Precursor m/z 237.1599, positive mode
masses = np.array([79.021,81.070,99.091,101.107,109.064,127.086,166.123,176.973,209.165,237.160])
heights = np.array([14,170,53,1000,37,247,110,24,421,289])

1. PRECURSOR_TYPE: [M+H-H2O]+
2. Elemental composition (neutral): C13H22N2O3
3. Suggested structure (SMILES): C1CN(C(=O)CC2(C(=O)O)CCCC2)CCN1C
4. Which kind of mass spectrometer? Orbitrap ID-X
5. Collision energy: NCE 30
